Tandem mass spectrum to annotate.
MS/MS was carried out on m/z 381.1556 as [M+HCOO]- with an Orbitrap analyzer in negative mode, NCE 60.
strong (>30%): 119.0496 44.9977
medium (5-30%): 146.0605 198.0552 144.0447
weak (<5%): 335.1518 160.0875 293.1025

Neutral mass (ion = [M+HCOO]-): 381.1556 - 44.9982 = 336.1574 Da.
24 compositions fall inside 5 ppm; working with C19H20N4O2 (-3.7 ppm; RDBE 12).
Product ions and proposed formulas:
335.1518 C19H19N4O2-, loss of formic acid from the adduct (CH2O2)
293.1025 C16H13N4O2-, loss of C4H8O2
160.0875 C9H10N3-, loss of C11H11NO4
146.0605 C9H8NO-, loss of C11H13N3O3
144.0447 C9H6NO-, loss of C11H15N3O3
119.0496 C8H7O-, loss of C12H14N4O3
Assign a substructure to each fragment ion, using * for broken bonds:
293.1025 *n1ncc2cc(C(=O)N3CCc4ccc(O)cc4C3)cnc21
160.0875 *c1cnc2c(cnn2C(C)C)c1
146.0605 *N1CCc2ccc(O)cc2C1
Structure: CC(C)n1ncc2cc(C(=O)N3CCc4ccc(O)cc4C3)cnc21 (C19H20N4O2).
